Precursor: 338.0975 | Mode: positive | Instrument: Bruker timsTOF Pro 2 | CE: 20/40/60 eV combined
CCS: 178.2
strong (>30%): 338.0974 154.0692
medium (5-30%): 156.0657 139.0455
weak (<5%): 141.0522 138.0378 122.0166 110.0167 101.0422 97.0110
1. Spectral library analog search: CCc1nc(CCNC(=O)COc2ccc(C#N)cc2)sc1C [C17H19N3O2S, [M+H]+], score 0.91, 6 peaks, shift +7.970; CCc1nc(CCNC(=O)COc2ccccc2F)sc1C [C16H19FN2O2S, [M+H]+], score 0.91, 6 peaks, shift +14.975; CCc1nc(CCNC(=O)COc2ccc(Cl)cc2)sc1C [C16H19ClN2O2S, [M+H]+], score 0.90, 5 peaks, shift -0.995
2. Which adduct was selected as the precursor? [M+H]+
3. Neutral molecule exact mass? 337.0896
4. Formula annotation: C15H16FN3O3S
5. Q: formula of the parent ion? C15H17FN3O3S+
6. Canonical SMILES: CCc1nc(CCNC(=O)c2ccc([N+](=O)[O-])cc2F)sc1C
